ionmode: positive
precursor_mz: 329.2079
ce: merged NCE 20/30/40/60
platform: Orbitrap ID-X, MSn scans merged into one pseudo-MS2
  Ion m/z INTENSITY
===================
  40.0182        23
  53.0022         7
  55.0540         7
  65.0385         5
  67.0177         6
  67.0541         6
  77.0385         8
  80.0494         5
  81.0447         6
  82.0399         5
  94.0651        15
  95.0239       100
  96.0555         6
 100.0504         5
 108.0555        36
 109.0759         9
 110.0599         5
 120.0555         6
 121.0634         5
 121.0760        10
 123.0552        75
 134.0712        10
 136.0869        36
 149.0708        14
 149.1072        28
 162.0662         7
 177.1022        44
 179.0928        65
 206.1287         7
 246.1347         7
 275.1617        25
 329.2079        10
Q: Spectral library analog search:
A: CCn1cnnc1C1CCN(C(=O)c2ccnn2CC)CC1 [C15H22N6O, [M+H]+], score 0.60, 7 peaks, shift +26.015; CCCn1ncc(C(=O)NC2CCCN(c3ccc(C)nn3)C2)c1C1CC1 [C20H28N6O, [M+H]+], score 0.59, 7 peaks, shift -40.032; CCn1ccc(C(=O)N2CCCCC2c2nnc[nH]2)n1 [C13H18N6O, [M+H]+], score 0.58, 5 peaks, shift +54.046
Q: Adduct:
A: [M+H]+
Q: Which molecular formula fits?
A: C17H24N6O
Q: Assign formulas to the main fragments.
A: 179.0928 C8H11N4O+, 123.0552 C6H7N2O+, 95.0239 C4H3N2O+
Q: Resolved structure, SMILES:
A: CCn1nccc1C(=O)N1CCCCC1c1nncn1CC1CC1
Q: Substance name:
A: 2-[4-(CYCLOPROPYLMETHYL)-4H-1,2,4-TRIAZOL-3-YL]-1-(1-ETHYL-1H-PYRAZOLE-5-CARBONYL)PIPERIDINE
